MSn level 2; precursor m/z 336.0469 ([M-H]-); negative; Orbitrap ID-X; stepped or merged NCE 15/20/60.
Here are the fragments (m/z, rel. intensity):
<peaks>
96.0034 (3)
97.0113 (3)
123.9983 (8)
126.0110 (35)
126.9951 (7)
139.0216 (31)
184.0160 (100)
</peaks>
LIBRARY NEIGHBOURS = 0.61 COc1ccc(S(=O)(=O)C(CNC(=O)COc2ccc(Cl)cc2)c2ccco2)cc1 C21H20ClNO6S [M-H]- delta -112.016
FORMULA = C16H16ClNO3S
RDBE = 9
GROUPS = amide; ketone; benzene ring; thiophene; aryl chloride
SMILES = CC(=O)c1ccc(CCNC(=O)COc2ccc(Cl)cc2)s1
